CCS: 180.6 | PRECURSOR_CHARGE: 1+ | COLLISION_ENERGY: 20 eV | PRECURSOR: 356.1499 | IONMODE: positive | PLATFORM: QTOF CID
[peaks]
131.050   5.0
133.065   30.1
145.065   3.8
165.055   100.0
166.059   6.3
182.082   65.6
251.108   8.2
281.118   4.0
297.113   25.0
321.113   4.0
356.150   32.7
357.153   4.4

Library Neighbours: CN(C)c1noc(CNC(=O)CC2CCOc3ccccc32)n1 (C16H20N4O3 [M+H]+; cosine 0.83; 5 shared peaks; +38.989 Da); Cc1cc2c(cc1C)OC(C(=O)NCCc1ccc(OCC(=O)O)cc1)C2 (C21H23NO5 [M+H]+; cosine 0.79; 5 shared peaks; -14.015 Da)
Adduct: [M+H]+
Formula: C20H21NO5
Fragments: 182.082 C9H12NO3+, 165.055 C9H9O3+, 133.065 C9H9O+
Rdbe: 11
Smiles: c1(OCC(=O)O)cccc(CNC(=O)CC2CCOc3ccccc32)c1
